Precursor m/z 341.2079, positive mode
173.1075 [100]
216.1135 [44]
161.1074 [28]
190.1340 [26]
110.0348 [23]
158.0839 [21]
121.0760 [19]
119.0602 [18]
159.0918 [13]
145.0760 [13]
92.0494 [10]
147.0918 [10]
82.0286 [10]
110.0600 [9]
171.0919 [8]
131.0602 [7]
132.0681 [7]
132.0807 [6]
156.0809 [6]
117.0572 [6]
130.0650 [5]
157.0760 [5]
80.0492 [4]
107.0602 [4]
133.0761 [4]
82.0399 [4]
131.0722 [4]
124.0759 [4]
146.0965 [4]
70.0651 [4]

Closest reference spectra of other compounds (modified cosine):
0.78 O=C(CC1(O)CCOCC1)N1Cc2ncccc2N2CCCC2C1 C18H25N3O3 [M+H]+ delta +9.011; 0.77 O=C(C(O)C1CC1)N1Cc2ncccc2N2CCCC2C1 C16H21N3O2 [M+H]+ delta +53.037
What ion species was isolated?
[M+H]+
Monoisotopic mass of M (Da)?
340.2012
Formula:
C18H24N6O
Annotation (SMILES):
C(C)(C)n1cc(NC(=O)N2Cc3ncccc3N3CCCC3C2)cn1
Instrument:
Orbitrap ID-X
Collision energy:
NCE 60%
